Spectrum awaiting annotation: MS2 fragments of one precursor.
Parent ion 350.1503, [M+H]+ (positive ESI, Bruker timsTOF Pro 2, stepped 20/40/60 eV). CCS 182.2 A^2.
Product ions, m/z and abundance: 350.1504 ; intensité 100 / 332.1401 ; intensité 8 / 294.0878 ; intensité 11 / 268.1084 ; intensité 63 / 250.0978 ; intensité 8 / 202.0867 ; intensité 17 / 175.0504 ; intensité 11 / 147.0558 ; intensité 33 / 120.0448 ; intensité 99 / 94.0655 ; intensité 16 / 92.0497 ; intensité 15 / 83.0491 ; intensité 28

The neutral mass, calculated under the [M+H]+ assumption, is 350.1503 - 1.0073 = 349.1430 Da.
My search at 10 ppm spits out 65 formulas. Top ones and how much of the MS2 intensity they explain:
C11H21FN7O3P +0.8 ppm, 97%
C20H19N3O3 +1.1 ppm, 100%
C10H17F2N9O3 +2.2 ppm, 97%
C15H20ClN7O +3.5 ppm, 98%
C14H20N7O2P +4.0 ppm, 100%
Coverage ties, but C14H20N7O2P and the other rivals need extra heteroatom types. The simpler C20H19N3O3 is right (+1.1 ppm; RDBE 13).
Fragments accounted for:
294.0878 C16H12N3O3+, loss of C4H8
268.1084 C15H14N3O2+, loss of C5H6O
202.0867 C12H12NO2+, loss of C8H8N2O
175.0504 C9H7N2O2+, loss of C11H13NO
147.0558 C8H7N2O+, loss of C12H13NO2
120.0448 C7H6NO+, loss of C13H14N2O2
94.0655 C6H8N+, loss of C14H12N2O3
92.0497 C6H6N+, loss of C14H14N2O3
83.0491 C5H7O+, loss of C15H13N3O2
Explained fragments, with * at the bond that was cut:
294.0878 *C(=O)Nc1ccc(C(=O)Nc2ccc3oc(C)nc3c2)cc1
268.1084 *Nc1ccc(C(=O)Nc2ccc3oc(C)nc3c2)cc1
202.0867 *C(=O)c1ccc(NC(=O)C2CC2C)cc1
175.0504 *C(=O)Nc1ccc2oc(C)nc2c1
The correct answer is N-(2-methyl-1,3-benzoxazol-5-yl)-4-(2-methylcyclopropaneamido)benzamide, C20H19N3O3, SMILES Cc1nc2cc(NC(=O)c3ccc(NC(=O)C4CC4C)cc3)ccc2o1.
